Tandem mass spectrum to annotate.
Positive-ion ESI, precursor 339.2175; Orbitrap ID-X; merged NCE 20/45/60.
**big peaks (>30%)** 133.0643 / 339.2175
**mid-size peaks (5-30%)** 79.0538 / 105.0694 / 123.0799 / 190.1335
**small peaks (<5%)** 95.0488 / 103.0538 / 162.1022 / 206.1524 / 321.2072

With [M+H]+ as the ion type, we get M = 339.2175 - 1.0073 = 338.2102.
Note: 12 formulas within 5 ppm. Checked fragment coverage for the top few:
C20H26N4O -1.3 ppm, 100%
C12H28ClFN8 -2.1 ppm, 74%
C19H30O5 +2.7 ppm, 88%
C17H27FN4O2 -4.7 ppm, 100%
Rather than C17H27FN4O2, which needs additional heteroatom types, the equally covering C20H26N4O is selected (-1.3 ppm, RDBE 10).
The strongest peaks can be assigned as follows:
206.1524 C11H18N4+, loss of C9H9O
190.1335 C11H16N3+, loss of C9H11NO
133.0643 C9H9O+, loss of C11H18N4
105.0694 C8H9+, loss of C12H18N4O
103.0538 C8H7+, loss of C12H20N4O
79.0538 C6H7+, loss of C14H20N4O
Cleaved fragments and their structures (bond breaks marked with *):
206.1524 *NCc1cc(C)nc(N2CCCCC2)n1
190.1335 *Cc1cc(C)nc(N2CCCCC2)n1
133.0643 *C(=O)c1ccc(CC)cc1
105.0694 *c1ccc(CC)cc1
Assigned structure CCc1ccc(C(=O)NCc2cc(C)nc(N3CCCCC3)n2)cc1; molecular formula C20H26N4O.
